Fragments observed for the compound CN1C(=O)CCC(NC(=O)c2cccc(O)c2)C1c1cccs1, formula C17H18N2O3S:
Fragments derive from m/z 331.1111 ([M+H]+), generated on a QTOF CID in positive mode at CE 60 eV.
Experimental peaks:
mz:65.0388 ab:0.16
mz:68.0498 ab:0.06
mz:81.0447 ab:0.15
mz:91.0547 ab:0.03
mz:93.0336 ab:1.00
mz:96.0680 ab:0.11
mz:97.0108 ab:0.28
mz:111.0262 ab:0.03
mz:121.0288 ab:0.45
mz:135.0261 ab:0.04
mz:138.0370 ab:0.05
mz:139.0454 ab:0.07
Ion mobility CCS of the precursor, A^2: 179.2
